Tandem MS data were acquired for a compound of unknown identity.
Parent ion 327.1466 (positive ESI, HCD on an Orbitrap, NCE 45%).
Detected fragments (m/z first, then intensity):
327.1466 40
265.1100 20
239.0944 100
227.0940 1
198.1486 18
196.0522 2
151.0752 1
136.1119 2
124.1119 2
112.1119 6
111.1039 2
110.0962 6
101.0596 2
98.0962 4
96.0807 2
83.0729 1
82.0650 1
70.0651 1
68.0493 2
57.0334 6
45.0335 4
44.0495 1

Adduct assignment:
[M+H]+
Elemental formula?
C16H23ClN2O3
What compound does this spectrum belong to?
3-chloro-4-({1-[(1,4-dioxan-2-yl)methyl]piperidin-4-yl}methoxy)pyridine
Give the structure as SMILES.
Clc1cnccc1OCC1CCN(CC2COCCO2)CC1
